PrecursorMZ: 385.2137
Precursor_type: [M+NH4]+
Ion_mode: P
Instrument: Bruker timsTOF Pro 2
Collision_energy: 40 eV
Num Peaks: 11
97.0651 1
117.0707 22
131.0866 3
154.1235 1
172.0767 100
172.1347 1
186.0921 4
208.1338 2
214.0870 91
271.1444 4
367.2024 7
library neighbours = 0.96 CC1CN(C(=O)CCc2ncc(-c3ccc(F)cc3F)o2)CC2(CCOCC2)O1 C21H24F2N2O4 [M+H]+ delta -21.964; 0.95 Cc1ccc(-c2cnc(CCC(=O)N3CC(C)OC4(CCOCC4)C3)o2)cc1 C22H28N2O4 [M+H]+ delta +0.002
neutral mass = 367.1808
formula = C20H22FN5O
fragments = 214.0870 C11H10N4O+; 186.0921 C12H12NO+; 172.0767 C11H10NO+
smiles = Cc1nc2ccc(NC(=O)C3CCCCN3Cc3ccc(F)cc3)cn2n1
